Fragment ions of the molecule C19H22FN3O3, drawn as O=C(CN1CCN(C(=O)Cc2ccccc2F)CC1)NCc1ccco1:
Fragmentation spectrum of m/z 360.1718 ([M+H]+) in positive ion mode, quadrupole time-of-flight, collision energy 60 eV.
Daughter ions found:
+++ (>30%): [81.0338 [C5H5O+]; 99.0921 [C5H11N2+]; 109.0454 [C7H6F+]]
++ (5-30%): [70.0655 [C4H8N+]; 83.0295; 84.0686 [C4H8N2+]]
+ (<5%): [135.0613; 206.0983 [C12H13FNO+]]
CCS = 190.6
